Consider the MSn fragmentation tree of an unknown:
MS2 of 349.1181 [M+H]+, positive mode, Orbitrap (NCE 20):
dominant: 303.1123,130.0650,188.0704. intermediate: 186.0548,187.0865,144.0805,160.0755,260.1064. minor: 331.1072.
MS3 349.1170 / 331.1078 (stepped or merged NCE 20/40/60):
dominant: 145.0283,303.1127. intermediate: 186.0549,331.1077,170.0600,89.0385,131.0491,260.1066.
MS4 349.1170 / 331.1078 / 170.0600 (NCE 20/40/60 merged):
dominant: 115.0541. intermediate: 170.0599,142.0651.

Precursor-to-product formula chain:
C20H17N2O4+, minus H2O gives C20H15N2O3+, minus C9H7NO2 gives C11H8NO+
Give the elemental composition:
C20H16N2O4
Proposed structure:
O=C(NC(Cc1c[nH]c2ccccc12)C(=O)O)c1cc2ccccc2o1
